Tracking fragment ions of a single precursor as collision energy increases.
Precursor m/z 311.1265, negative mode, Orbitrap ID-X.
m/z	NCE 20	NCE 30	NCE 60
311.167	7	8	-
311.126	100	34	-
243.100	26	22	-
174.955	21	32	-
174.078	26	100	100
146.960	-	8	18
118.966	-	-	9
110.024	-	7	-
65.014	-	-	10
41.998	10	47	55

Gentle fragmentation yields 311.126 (C15H15N6O2-) as the main ion, while stronger fragmentation makes 174.078 (C8H8N5-) the main ion.
Which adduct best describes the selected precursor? [M-H]-
Assign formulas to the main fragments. 243.100 C11H11N6O-; 174.078 C8H8N5-; 65.014 C3HN2-; 41.998 CNO-
Determine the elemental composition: C15H16N6O2
Assigned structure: Cc1nccn1-c1cc(NCCNC(=O)c2ccco2)ncn1
